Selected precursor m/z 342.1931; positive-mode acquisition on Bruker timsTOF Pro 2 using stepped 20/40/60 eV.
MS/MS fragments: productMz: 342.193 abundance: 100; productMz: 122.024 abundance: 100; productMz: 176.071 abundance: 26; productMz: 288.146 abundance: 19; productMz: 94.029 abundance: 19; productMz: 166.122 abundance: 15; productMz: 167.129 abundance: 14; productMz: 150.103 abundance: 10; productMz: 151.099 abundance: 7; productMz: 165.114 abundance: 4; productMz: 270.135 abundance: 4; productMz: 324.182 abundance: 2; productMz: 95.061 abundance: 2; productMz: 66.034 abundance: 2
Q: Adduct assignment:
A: [M+H]+
Q: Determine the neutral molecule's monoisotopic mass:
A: 341.1852
Q: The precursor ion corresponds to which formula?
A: C18H24N5O2+
Q: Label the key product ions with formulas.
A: 288.146 C14H18N5O2+; 176.071 C10H10NO2+; 122.024 C6H4NO2+
Q: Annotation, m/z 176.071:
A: C10H10NO2+
Q: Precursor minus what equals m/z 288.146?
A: C4H6
Q: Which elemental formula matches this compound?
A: C18H23N5O2
Q: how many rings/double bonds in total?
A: 10
Q: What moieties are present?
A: amide; aniline nitrogen; pyridine; pyrimidine
Q: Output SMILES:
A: Cc1cc(CNC(=O)c2ccc(OCC3CC3)nc2)nc(N(C)C)n1
